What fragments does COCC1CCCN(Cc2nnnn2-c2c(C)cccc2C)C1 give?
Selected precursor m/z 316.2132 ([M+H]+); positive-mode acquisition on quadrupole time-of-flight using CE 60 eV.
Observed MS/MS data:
ms2 = {77.039: 15, 79.054: 8, 81.070: 6, 82.065: 17, 91.054: 5, 94.066: 24, 95.073: 16, 96.081: 22, 103.054: 11, 105.071: 7, 108.082: 9, 110.097: 100, 115.054: 6, 117.055: 6, 142.123: 46}
